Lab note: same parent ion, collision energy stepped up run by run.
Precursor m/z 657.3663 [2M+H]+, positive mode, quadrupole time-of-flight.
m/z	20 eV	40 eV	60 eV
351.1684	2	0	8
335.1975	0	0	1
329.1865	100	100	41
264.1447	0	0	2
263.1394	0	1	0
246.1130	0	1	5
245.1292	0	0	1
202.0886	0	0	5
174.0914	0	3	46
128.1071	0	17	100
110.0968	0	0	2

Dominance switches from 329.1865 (C19H25N2O3+) to 128.1071 (C7H14NO+) across the collision energy range.
Question: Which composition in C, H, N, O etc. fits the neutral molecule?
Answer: C19H24N2O3
Question: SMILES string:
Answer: O=C1CCCN1c1ccc(CC(=O)N2CCOC3CCCC32)cc1
